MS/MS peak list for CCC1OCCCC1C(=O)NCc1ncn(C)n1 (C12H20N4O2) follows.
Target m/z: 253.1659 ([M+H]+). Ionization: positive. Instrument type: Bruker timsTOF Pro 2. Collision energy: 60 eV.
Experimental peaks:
69.0451 11
71.0495 6 C4H7O+
77.0386 3 C6H5+
93.0702 4 C7H9+
95.0855 5 C7H11+
96.0560 100 C4H6N3+
Collision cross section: 160.8
